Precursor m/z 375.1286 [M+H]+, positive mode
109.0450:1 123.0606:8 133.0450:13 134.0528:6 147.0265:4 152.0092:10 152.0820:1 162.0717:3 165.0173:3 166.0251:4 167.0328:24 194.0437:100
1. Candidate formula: C18H19FN4O2S
2. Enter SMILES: c1(=O)sc(C)c(-c2ccc(F)cc2)n1CC(=O)Nc1cn(C)nc1CC
3. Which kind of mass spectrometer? Orbitrap ID-X
4. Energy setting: 60% (normalized)
